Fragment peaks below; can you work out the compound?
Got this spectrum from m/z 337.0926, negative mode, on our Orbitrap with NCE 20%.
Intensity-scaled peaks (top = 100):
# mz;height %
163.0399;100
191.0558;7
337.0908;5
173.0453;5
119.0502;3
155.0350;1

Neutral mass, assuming [M-H]-: 337.0926 + 1.0073 = 338.0999 Da.
Got 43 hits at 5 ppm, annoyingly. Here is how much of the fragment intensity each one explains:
C14H20F2O5S -0.2 ppm, 100%
C16H18O8 -0.9 ppm, 100%
C10H19N4O7P +2.2 ppm, 100%
Candidate C16H18O8 preferred (-0.9 ppm, RDBE 8); candidates such as C14H20F2O5S achieve the same coverage only with more heteroatom kinds.
Main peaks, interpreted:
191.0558 C7H11O6-, loss of a coumaroyl unit (C9H6O2); quinate
173.0453 C7H9O5-, loss of C9H8O3
163.0399 C9H7O3-, loss of C7H10O5; coumarate
119.0502 C8H7O-, loss of C8H10O7
Assign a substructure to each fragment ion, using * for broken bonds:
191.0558 *OC1CC(O)(C(=O)O)CC(O)C1O
173.0453 *C1CC(O)(C(=O)O)CC(O)C1O
163.0399 *OC(=O)C=Cc1ccc(O)cc1
119.0502 *C=Cc1ccc(O)cc1
Assign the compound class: Organooxygen compounds / Alcohols and polyols
These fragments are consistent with 3-p-coumaroylquinic acid, C16H18O8 (O=C(C=Cc1ccc(O)cc1)OC1CC(O)(C(=O)O)CC(O)C1O).
